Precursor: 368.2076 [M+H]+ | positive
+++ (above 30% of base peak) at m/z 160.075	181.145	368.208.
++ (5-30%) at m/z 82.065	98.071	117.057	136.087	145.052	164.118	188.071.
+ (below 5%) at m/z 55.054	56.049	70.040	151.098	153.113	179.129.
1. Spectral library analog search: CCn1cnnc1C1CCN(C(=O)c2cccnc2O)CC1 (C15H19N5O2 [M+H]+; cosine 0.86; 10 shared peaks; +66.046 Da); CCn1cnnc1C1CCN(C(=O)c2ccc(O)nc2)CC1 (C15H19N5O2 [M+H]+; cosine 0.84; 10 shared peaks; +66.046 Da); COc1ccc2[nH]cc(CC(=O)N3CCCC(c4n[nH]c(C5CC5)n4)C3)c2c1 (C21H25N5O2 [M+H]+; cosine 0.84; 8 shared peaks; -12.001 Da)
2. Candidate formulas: C20H25N5O2 (-1.4 ppm), C15H25F4N5O (+2.2 ppm), C17H34FNO2S2 (-3.2 ppm), C15H28F3N5S (-3.9 ppm), C14H31Cl2N7 (-4.0 ppm); 18 CHNOPSFCl formulas within 5 ppm
3. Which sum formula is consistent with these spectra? C20H25N5O2
4. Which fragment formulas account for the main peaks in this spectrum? 188.071 C11H10NO2+, 181.145 C9H17N4+, 160.075 C10H10NO+, 117.057 C8H7N+, 82.065 C5H8N+
5. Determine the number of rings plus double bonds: 11
6. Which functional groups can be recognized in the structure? amide; methoxy; benzene ring; indole; piperidine
7. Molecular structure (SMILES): CCn1cnnc1C1CCN(C(=O)Cc2c[nH]c3ccc(OC)cc23)CC1
8. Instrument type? Orbitrap ID-X, MSn scans merged into one pseudo-MS2
9. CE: stepped or merged NCE 15/20/30/40/60
